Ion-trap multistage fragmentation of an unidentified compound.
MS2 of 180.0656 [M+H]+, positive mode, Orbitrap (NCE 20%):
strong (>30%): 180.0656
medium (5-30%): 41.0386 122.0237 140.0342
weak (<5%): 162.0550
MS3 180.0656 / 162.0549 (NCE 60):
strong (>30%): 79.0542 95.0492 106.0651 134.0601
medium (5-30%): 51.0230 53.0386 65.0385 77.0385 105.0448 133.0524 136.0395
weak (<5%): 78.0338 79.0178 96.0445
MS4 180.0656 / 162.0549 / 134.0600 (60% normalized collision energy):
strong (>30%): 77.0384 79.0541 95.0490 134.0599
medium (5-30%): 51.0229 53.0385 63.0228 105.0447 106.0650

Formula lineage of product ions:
C9H10NO3+, minus H2O gives C9H8NO2+, minus CO gives C8H8NO+
Formula	C9H9NO3
Smiles	c1(C(=O)O)ccc(=O)n(C2CC2)c1
